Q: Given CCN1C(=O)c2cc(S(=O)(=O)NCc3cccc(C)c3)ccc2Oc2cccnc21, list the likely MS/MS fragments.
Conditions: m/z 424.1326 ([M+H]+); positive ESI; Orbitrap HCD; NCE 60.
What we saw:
strong (>30%): 105.0697
medium (5-30%): 79.0540 211.0506 212.0584
weak (<5%): 103.0541 196.0633 197.0474 211.0870 213.0662 229.0614 239.0818 259.0179
